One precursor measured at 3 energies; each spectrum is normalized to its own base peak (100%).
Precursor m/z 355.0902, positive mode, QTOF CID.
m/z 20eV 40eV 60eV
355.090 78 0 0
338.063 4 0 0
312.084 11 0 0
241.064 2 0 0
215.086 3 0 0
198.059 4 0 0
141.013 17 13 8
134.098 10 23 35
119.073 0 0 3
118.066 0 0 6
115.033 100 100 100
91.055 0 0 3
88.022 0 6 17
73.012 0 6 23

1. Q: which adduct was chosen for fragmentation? [M+H]+
2. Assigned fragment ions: 141.013 C5H5N2OS+, 115.033 C4H7N2S+
3. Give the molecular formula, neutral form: C14H18N4O3S2
4. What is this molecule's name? 1-{[4-(dimethylsulfamoyl)phenyl]methyl}-3-(5-methyl-1,3-thiazol-2-yl)urea
5. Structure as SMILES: Cc1cnc(NC(=O)NCc2ccc(S(=O)(=O)N(C)C)cc2)s1
